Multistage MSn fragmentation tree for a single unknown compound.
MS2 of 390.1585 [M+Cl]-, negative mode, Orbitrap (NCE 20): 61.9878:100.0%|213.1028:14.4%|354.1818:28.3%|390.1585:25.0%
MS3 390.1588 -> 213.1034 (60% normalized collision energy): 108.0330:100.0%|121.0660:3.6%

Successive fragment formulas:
C20H25ClN3O3- -(C7H12ClNO2)-> C13H13N2O-
Elemental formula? C20H25N3O3. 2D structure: Cc1cccc(Oc2ccc(NC(=O)NC3(C)CCOCC3)cn2)c1C.
